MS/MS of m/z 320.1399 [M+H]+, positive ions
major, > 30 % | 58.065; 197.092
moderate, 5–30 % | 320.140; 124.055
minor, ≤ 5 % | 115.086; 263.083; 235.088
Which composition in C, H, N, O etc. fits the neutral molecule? C16H18FN3O3. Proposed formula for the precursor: C16H19FN3O3+. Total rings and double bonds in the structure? 9. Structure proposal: c1cc(N2CC(C(=O)NCC(=O)N3CCC3)CC2=O)ccc1F. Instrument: Orbitrap ID-X. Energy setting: NCE 20%.
